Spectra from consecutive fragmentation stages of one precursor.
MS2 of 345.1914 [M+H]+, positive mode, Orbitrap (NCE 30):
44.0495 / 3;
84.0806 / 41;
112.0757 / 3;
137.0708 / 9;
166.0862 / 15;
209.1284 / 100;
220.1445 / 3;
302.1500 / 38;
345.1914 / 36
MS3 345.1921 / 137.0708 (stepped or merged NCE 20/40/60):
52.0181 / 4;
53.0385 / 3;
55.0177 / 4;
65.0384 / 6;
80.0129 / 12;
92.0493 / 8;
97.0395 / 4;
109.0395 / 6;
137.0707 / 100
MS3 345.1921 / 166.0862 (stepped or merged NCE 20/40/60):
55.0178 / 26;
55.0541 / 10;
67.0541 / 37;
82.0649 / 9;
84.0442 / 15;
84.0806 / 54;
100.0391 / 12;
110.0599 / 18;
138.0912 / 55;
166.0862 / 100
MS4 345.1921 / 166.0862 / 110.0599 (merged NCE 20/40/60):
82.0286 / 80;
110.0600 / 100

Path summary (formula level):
C18H25N4O3+, minus C11H16N2O2 gives C7H9N2O+
C18H25N4O3+, minus C9H13N3O gives C9H12NO2+, minus C3H4O gives C6H8NO+
From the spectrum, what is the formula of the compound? C18H24N4O3. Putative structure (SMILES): CN1CC(C(=O)N2CCC(COc3ccc(C4CC4)nn3)C2)CC1=O.
